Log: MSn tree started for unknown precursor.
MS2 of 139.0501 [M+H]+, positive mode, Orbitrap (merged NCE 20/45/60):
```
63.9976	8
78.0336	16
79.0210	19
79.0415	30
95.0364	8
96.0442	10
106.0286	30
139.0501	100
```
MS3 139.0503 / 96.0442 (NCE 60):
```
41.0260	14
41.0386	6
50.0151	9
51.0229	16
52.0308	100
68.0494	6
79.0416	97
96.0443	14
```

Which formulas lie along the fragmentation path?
C6H7N2O2+, minus CHNO gives C5H6NO+
1. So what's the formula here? C6H6N2O2
2. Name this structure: Nicotinamide N-oxide
3. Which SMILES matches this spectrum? NC(=O)c1ccc[n+]([O-])c1
